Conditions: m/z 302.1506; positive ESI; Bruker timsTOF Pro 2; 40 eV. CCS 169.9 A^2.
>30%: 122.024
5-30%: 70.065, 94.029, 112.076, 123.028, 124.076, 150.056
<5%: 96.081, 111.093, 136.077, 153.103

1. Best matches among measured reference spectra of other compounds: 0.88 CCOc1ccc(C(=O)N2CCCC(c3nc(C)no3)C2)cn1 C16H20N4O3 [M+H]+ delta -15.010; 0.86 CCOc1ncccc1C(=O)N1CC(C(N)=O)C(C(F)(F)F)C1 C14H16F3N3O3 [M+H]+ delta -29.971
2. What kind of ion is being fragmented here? [M+H]+
3. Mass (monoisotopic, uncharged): 301.1426
4. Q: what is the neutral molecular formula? C16H19N3O3
5. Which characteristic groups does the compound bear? amide, pyridine, pyrrolidine
6. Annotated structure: CCOc1ccc(C(=O)N2CCCC2c2cc(C)no2)cn1
